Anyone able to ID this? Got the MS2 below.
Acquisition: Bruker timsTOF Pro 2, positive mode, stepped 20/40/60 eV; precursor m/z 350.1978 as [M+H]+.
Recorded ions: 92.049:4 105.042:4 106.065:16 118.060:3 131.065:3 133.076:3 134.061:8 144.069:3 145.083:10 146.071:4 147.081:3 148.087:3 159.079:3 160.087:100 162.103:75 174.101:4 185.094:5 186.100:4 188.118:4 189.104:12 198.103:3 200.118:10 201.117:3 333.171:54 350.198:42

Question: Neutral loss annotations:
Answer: H3N (ammonia) to 333.171
Question: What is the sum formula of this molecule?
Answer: C20H23N5O
Question: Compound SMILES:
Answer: c1(C)nn(C)c2ncc(CN(Cc3ccc(C(N)=O)cc3)C3CC3)cc12
Question: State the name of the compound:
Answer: 4-{[cyclopropyl({1,3-dimethyl-1H-pyrazolo[3,4-b]pyridin-5-yl}methyl)amino]methyl}benzamide
